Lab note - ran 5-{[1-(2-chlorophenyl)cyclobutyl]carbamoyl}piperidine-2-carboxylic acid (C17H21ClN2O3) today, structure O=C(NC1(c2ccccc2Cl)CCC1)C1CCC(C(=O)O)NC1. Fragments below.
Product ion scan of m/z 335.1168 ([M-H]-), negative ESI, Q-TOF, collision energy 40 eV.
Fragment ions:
83.0512 65 C5H7O-
92.0496 39 C6H6N-
93.0339 74 C6H5O-
110.0619 360 C6H8NO-
117.0342 42
124.0761 38 C7H10NO-
126.0562 145 C6H8NO2-
128.0703 43 C6H10NO2-
134.0611 43 C8H8NO-
145.0527 41
152.0284 163 C8H7ClN-
153.0668 196 C7H9N2O2-
154.0504 321 C7H8NO3-
179.1178 70 C10H15N2O-
223.1059 37
246.0708 37 C14H13ClNO-
263.0962 40 C14H16ClN2O-
307.0849 999 C15H16ClN2O3-
318.0919 49 C17H17ClNO3-
335.1162 511 C17H20ClN2O3-
Collision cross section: 181.3
